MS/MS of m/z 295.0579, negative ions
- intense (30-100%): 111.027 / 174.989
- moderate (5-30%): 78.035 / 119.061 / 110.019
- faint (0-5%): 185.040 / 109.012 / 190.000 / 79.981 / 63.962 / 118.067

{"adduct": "[M-H]-", "formula": "C13H16N2O2S2", "smiles": "Cc1cc(S(=O)(=O)NC(C)c2cccnc2)c(C)s1", "instrument": "Bruker timsTOF Pro 2", "collision_energy": "40 eV", "ccs": "164.2"}
